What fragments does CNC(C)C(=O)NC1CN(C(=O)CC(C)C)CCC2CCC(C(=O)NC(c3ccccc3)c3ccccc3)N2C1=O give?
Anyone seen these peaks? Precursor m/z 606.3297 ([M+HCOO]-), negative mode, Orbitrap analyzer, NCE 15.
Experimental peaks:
  peak_mz rel. int.
===================
  406.248         7
  434.243        21
  560.321       100
